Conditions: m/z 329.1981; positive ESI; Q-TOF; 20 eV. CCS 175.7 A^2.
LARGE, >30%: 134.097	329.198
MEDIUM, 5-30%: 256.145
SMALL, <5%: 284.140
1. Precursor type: [M+H]+
2. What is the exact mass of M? 328.1899
3. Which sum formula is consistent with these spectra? C18H24N4O2
4. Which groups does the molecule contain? amide, tertiary amine, benzene ring, piperidine
5. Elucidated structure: Cc1noc(C2CCCN(C(=O)C(c3ccccc3)N(C)C)C2)n1
6. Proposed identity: 2-(dimethylamino)-1-[3-(3-methyl-1,2,4-oxadiazol-5-yl)piperidin-1-yl]-2-phenylethan-1-one
